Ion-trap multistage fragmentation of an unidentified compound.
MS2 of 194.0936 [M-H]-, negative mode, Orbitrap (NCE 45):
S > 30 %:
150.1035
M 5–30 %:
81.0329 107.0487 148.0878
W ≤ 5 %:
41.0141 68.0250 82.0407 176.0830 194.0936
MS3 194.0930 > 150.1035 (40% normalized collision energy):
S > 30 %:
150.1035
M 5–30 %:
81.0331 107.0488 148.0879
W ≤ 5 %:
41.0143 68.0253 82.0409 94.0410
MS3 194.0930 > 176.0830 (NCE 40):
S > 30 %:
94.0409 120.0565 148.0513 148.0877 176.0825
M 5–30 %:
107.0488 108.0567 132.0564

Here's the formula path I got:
C9H12N3O2- -(CO2)-> C8H12N3-
C9H12N3O2- -(H2O)-> C9H10N3O-
Question: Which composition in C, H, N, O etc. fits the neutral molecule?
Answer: C9H13N3O2
Question: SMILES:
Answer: O=C(O)C1CCC(c2ncn[nH]2)CC1
